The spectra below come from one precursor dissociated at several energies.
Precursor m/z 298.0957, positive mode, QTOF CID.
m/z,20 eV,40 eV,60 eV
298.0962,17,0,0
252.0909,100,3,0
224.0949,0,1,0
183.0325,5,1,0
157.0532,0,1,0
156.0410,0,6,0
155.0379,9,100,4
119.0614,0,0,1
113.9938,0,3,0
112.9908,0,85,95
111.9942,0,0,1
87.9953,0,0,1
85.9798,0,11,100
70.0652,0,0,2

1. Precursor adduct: [M+H]+
2. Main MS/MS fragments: 252.0909 C12H15ClN3O+; 155.0379 C7H8ClN2+; 112.9908 C4H2ClN2+
3. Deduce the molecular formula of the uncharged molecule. C13H16ClN3O3
4. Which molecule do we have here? (2R)-1-[5-chloro-2-(propan-2-yl)pyrimidine-4-carbonyl]pyrrolidine-2-carboxylic acid
5. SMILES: C1CCC(C(=O)O)N1C(=O)c1nc(C(C)C)ncc1Cl
